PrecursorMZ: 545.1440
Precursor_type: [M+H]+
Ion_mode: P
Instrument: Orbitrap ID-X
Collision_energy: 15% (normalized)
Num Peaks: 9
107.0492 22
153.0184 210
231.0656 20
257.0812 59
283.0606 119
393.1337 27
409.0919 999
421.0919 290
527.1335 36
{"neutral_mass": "544.1369", "diagnostic_ions": "107.0492 = hydroxybenzyl", "formula": "C30H24O10", "class": "Flavonoids / Biflavonoids and polyflavonoids", "smiles": "O=C1c2c(O)cc(O)cc2OC(c2ccc(O)cc2)C1c1c(O)cc(O)c2c1OC(c1ccc(O)cc1)C(O)C2"}
